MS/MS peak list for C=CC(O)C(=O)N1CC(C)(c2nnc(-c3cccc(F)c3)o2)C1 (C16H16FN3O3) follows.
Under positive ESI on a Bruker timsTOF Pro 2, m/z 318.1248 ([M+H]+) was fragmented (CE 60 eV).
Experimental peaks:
Major (30-100%) | 95.0300 / 122.0410 / 123.0255 / 177.0835
Moderate (5-30%) | 75.0234 / 77.0391 / 93.0586 / 94.0658 / 96.0450 / 108.0804 / 109.0461 / 135.0493 / 142.0544 / 150.0722 / 162.0724
Minor (0-5%) | 91.0541
